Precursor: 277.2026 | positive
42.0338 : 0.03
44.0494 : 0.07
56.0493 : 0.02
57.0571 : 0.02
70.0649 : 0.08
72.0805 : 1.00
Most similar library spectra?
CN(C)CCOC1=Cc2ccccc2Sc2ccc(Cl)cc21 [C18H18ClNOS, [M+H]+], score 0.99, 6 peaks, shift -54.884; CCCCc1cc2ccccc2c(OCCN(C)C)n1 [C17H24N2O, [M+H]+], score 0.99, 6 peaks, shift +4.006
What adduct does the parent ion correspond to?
[M+H]+
Formula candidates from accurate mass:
C15H24N4O (+1.1 ppm), C15H32S2 (+2.8 ppm), C12H25FN4O2 (-3.0 ppm), C13H29N2O2P (-4.9 ppm)
What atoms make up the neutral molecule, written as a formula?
C15H24N4O
Structure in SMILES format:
CN(C)CCn1ccc(NC(=O)C2CC23CCCC3)n1
Compound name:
N-{1-[2-(dimethylamino)ethyl]-1H-pyrazol-3-yl}spiro[2.4]heptane-1-carboxamide
Instrument:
Orbitrap ID-X
Which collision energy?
NCE 60
